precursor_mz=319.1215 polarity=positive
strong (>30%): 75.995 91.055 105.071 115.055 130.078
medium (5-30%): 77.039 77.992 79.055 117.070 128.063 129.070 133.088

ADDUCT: [M+H]+
CANDIDATE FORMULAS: C17H19ClN2O2 (+2.3 ppm), C11H24Cl2N2O4 (+9.2 ppm), C14H20ClF5 (-9.9 ppm); 60 CHNOPSFCl formulas within 10 ppm
FORMULA: C17H19ClN2O2
NAME: 2-(5-chloro-3-methyl-1,2-oxazol-4-yl)-N-[cyclopropyl(2-methylphenyl)methyl]acetamide
SMILES: Cc1ccccc1C(NC(=O)Cc1c(C)noc1Cl)C1CC1
INSTRUMENT: Bruker timsTOF Pro 2
COLLISION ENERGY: 60 eV
CCS: 172.4
